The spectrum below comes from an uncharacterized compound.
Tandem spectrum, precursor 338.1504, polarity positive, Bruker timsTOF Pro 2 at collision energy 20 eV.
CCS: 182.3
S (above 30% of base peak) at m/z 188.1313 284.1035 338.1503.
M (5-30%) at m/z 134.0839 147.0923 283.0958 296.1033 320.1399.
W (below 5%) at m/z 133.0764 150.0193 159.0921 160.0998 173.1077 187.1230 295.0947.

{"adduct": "[M+H]+", "neutral_mass": "337.1426", "precursor_ion": "C19H20N3O3+", "fragments": "296.1033 C16H14N3O3+; 284.1035 C15H14N3O3+; 188.1313 C12H16N2+", "formula": "C19H19N3O3", "rdbe": "12", "groups": "carboxylic acid, amide, aniline nitrogen, benzene ring, pyridine", "smiles": "O=C(O)c1ccc(C(=O)N2CCN(CC3CC3)c3ccccc32)nc1"}
